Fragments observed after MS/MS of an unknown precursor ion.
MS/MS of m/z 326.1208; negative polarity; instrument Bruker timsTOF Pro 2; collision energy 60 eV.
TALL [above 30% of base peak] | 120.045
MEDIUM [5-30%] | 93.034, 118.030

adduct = [M-H]-
neutral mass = 327.1282
precursor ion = C16H18F2NO4-
fragments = 120.045 C7H6NO-; 118.030 C7H4NO-; 93.034 C6H5O-
formula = C16H19F2NO4
rdbe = 7
groups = carboxylic acid, amide, methoxy, benzene ring
smiles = COc1ccc(C(NC(=O)C2CCC(F)(F)CC2)C(=O)O)cc1
